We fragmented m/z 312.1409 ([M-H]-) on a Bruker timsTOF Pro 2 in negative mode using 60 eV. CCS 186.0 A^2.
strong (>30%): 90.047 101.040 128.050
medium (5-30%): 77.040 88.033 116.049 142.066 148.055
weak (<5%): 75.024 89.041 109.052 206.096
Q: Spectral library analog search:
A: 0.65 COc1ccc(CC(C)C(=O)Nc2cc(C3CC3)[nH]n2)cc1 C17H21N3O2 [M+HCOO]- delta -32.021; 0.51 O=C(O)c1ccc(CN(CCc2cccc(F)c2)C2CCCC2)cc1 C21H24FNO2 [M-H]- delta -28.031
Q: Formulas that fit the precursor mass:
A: C19H20FNO2 (+1.2 ppm), C11H24FN3O4S (+3.3 ppm), C14H20F5NO (+5.3 ppm); 30 CHNOPSFCl formulas within 10 ppm
Q: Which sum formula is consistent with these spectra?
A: C19H20FNO2
Q: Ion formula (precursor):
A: C19H19FNO2-
Q: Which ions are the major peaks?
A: 148.055 C9H7FN-, 142.066 C10H8N-, 128.050 C9H6N-, 116.049 C8H6N-, 101.040 C8H5-, 90.047 C7H6-, 77.040 C6H5-, 75.024 C6H3-
Q: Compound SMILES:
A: O=C(O)c1ccc(CN(CCc2ccc(F)cc2)C2CC2)cc1
Q: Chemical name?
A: 4-({cyclopropyl[2-(4-fluorophenyl)ethyl]amino}methyl)benzoic acid
